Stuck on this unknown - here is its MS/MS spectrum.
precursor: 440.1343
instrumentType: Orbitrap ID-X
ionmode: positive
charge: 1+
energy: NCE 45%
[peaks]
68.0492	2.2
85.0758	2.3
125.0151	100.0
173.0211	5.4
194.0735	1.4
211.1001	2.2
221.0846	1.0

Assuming [M+H]+, what neutral mass results? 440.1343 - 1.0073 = 439.1270 Da.
Filtering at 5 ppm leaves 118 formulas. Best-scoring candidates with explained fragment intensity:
C18H18N9O3P 0.0 ppm, 100%
C19H18ClN9O2 -0.4 ppm, 100%
C19H17F4N5O3 +0.6 ppm, 100%
C21H21ClF3N3O2 -0.9 ppm, 100%
C16H22Cl2F3N7 +1.0 ppm, 100%
No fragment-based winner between C21H21ClF3N3O2 and C18H18N9O3P; C21H21ClF3N3O2 is assigned (-0.9 ppm, RDBE 11).
Can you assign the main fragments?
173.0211 C8H4F3O+, loss of C13H18ClN3O
125.0151 C7H6Cl+, loss of C14H16F3N3O2; chlorobenzyl
Name: CCR2 antagonist 4; Formula: C21H21ClF3N3O2; SMILES: O=C(CNC(=O)c1cccc(C(F)(F)F)c1)NC1CCN(Cc2ccc(Cl)cc2)C1
